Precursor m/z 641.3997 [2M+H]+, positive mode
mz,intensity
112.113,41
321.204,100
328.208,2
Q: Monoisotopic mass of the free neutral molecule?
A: 320.1961
Q: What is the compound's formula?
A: C15H24N6O2
Q: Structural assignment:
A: Cc1nnc2n1CC(C(N)=O)N(C(=O)CN1CCC(C)CC1)C2
Q: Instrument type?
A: Bruker timsTOF Pro 2
Q: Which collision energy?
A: 20/40/60 eV combined
Q: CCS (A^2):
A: 251.5
